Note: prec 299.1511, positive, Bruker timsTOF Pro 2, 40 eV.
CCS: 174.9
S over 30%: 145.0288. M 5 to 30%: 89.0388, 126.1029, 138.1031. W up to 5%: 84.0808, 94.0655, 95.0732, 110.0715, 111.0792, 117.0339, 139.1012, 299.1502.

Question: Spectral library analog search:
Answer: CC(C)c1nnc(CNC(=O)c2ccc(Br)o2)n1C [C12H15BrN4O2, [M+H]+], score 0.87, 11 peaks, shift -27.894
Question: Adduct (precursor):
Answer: [M+H]+
Question: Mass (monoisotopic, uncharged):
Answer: 298.1430
Question: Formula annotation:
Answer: C16H18N4O2
Question: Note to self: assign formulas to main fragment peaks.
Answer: 145.0288 C9H5O2+, 138.1031 C7H12N3+, 126.1029 C6H12N3+, 89.0388 C7H5+
Question: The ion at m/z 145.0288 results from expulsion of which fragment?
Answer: C7H14N4
Question: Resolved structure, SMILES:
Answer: CC(C)c1nnc(CNC(=O)c2coc3ccccc23)n1C
Question: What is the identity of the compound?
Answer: N-{[4-methyl-5-(propan-2-yl)-4H-1,2,4-triazol-3-yl]methyl}-1-benzofuran-3-carboxamide
